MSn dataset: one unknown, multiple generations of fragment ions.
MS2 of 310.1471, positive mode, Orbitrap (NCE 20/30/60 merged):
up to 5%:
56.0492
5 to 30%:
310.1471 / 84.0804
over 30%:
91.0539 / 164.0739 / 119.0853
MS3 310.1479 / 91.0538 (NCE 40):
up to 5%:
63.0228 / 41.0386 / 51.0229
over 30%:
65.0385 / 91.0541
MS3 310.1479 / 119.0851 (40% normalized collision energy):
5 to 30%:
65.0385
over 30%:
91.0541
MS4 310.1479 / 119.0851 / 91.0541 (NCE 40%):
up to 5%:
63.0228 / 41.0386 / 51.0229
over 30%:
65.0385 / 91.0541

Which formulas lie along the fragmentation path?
C16H24NO3S+, minus C9H17NO3S gives C7H7+
C16H24NO3S+, minus C7H13NO3S gives C9H11+, minus C2H4 gives C7H7+
Adduct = [M+H]+
Formula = C16H23NO3S
Smiles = CCC(C(=O)N1CCC(S(C)(=O)=O)CC1)c1ccccc1
